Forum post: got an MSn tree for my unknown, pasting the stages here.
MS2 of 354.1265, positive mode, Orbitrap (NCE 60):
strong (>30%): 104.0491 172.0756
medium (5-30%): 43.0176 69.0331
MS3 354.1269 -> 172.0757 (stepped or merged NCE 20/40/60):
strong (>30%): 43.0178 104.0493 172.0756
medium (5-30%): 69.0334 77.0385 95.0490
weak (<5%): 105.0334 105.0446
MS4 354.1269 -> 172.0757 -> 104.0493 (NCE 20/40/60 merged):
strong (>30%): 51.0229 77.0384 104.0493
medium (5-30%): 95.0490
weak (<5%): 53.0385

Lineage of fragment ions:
C19H20N3O2S+ -(C8H10N2OS)-> C11H10NO+
1. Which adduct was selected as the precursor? [M+H]+
2. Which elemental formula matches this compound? C19H19N3O2S
3. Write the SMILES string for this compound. Cc1oc(-c2ccccc2)nc1CSc1nc(=O)c2c([nH]1)CCCC2
